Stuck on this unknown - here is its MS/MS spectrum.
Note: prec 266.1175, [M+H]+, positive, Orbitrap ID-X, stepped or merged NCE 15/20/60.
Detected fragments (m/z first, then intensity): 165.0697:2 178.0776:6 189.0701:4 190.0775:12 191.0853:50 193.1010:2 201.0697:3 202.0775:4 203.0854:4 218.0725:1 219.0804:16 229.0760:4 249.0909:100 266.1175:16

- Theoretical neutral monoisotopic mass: 265.1103
- Which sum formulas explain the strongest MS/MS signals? 249.0909 C17H13O2+, 219.0804 C16H11O+, 203.0854 C16H11+, 202.0775 C16H10+, 191.0853 C15H11+, 190.0775 C15H10+, 189.0701 C15H9+, 178.0776 C14H10+
- Which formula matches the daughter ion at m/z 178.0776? C14H10+
- What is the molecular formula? C17H15NO2
- Degree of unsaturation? 11
- Give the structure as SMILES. c1ccc2c(c1)CC1NCCc3cc4c(c-2c31)OCO4
- Molecule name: Anonaine
- Has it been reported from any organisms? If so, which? Annona muricata, Annona glabra, Annona cherimola, Magnolia obovata, among others
